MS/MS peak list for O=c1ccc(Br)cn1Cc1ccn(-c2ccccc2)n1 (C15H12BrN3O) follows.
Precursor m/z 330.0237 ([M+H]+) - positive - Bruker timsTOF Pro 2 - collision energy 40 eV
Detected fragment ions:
116.050:4 117.058:8 130.066:14 157.076:100
CCS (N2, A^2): 167.2
